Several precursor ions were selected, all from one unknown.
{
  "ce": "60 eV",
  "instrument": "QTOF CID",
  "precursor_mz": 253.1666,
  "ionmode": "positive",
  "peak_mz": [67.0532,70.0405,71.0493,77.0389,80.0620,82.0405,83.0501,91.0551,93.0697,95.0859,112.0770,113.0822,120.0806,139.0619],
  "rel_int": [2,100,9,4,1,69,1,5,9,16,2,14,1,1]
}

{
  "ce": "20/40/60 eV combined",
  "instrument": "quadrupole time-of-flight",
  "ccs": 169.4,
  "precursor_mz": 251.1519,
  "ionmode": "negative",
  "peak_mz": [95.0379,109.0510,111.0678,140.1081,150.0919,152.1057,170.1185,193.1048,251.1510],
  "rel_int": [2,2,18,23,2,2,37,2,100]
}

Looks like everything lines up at 252.1593 from 253.1666 as [M+H]+, 252.1592 from 251.1519 as [M-H]- neutral.
{"formula": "C12H20N4O2", "fragments": "from the [M+H]+ precursor, 113.0822 C4H9N4+; 95.0859 C7H11+; 82.0405 C3H4N3+; 71.0493 C4H7O+; 70.0405 C2H4N3+", "smiles": "CCC1OCCCC1C(=O)N(C)Cc1nnc[nH]1"}
